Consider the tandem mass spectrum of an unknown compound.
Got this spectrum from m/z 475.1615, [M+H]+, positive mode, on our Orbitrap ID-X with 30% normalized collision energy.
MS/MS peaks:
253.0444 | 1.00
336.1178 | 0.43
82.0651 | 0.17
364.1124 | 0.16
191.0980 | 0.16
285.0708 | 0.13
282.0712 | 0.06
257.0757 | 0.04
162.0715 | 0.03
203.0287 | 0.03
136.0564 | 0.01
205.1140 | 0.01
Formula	C23H24F2N4O3S
Smiles	Cc1nn(-c2ccc(F)cc2)c(C)c1S(=O)(=O)N1CCC(C(=O)Nc2ccccc2F)CC1
